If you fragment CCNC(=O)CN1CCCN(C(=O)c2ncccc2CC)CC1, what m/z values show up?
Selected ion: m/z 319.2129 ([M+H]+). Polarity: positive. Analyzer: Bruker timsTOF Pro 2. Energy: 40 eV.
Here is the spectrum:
78.034 3
96.080 3
106.065 100
112.100 9
113.108 8
133.077 12
134.060 34
143.118 4
163.087 30
173.108 13
177.103 21
189.103 3
191.118 34
203.118 95
217.133 4
246.161 32
